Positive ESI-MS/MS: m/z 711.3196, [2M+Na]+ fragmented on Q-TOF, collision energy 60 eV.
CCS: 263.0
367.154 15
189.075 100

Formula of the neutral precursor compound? C18H21FN4O2
Precursor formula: C36H42F2N8NaO4+
Which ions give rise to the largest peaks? 367.154 C18H21FN4NaO2+
Structure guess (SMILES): O=C1CCCN1Cc1cn(C2(c3ccc(F)cc3)CCOCC2)nn1
Library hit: 1-({1-[4-(4-fluorophenyl)oxan-4-yl]-1H-1,2,3-triazol-4-yl}methyl)pyrrolidin-2-one
